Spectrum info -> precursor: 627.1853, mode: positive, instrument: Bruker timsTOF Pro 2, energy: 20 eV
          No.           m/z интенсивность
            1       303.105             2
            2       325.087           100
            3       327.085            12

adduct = [2M+Na]+
formula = C17H18O3S
